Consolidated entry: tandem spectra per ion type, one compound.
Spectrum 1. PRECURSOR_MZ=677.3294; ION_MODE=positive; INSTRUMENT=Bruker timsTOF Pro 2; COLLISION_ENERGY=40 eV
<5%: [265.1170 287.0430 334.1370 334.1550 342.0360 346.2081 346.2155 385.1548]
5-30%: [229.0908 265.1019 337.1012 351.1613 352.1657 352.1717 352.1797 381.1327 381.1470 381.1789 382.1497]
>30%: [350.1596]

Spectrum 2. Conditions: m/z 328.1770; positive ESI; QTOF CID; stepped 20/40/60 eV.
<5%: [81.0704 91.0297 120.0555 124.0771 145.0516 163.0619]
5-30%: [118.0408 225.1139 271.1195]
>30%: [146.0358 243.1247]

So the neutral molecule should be 327.1701 from 677.3294 as [2M+Na]+, 327.1697 from 328.1770 as [M+H]+.
Which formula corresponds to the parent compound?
C17H21N5O2
Give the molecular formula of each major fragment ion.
from the [M+H]+ precursor, 271.1195 C14H15N4O2+, 243.1247 C13H15N4O+, 225.1139 C13H13N4+, 146.0358 C7H4N3O+, 118.0408 C6H4N3+
Q: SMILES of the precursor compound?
C=CCNC(=O)C1(NC(=O)c2cn3cccnc3n2)CCCCC1
